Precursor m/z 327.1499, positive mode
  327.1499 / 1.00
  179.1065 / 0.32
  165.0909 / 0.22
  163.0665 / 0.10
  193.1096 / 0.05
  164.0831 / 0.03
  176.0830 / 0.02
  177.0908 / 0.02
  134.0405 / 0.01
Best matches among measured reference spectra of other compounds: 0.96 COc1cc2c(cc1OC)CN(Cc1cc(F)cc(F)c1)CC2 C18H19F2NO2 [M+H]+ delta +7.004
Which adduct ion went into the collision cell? [M+H]+
Neutral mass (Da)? 326.1431
Write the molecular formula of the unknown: C19H19FN2O2
SMILES: N1(Cc2ccc(C#N)cc2F)CCc2cc(OC)c(OC)cc2C1
What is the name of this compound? 4-[(6,7-dimethoxy-1,2,3,4-tetrahydroisoquinolin-2-yl)methyl]-3-fluorobenzonitrile
Instrument: Orbitrap ID-X
Which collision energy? NCE 20%
